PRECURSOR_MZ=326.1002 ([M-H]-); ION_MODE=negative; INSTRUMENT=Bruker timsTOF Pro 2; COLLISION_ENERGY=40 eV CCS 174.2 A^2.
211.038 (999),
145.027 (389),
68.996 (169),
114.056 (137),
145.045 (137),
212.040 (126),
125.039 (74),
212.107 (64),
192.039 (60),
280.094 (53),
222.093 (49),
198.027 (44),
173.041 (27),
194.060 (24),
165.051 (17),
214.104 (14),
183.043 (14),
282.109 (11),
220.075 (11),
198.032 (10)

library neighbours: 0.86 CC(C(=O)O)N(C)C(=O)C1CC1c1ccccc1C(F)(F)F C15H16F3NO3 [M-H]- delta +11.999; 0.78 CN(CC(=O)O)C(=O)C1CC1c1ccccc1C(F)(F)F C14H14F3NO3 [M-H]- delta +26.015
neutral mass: 327.1082
candidate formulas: C16H16F3NO3 (-2.3 ppm), C17H14F5N (+8.7 ppm), C18H17NO5 (-9.8 ppm); 56 CHNOPSFCl formulas within 10 ppm
formula: C16H16F3NO3
smiles: O=C(O)C1CCCN1C(=O)C1CC1c1ccccc1C(F)(F)F
